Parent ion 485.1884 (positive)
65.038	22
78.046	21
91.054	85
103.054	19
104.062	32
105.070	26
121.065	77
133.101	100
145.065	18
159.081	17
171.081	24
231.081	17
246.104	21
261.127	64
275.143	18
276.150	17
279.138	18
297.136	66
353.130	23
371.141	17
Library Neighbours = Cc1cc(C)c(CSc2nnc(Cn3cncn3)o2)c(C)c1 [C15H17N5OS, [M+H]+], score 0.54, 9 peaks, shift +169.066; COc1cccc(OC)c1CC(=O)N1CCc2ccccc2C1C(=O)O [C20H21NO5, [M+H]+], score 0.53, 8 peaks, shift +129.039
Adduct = [M+H]+
Neutral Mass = 484.1828
Formula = C25H31ClF2O5
Class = Steroids and steroid derivatives / Pregnane steroids
Groups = ester, ketone, alcohol, steroid-type tetracycle
Smiles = CCC(=O)OC1(C(=O)CCl)C(C)CC2C3CC(F)C4=CC(=O)C=CC4(C)C3(F)C(O)CC21C
Name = Halobetasol propionate
Instrument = Orbitrap ID-X, MSn scans merged into one pseudo-MS2
Collision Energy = NCE 15/20/40/60 merged
